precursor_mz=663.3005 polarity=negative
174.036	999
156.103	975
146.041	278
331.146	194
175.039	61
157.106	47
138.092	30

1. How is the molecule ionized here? [2M-H]-
2. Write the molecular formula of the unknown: C18H21FN2O3
3. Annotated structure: O=C(O)CCC1CCCCN1C(=O)Cc1c[nH]c2cc(F)ccc12
4. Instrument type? Bruker timsTOF Pro 2
5. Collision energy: 60 eV
6. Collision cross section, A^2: 244.9
